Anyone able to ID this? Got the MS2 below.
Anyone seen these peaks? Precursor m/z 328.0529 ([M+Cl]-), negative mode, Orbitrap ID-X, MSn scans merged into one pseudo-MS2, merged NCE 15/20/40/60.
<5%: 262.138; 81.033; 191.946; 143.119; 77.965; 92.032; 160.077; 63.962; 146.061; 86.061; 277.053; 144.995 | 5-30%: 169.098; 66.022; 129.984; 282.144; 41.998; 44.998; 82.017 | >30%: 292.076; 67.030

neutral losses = ClH (hydrogen chloride) to 292.076
formula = C13H15N3O3S
smiles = COc1cccc2c1CCC2NS(=O)(=O)c1cn[nH]c1
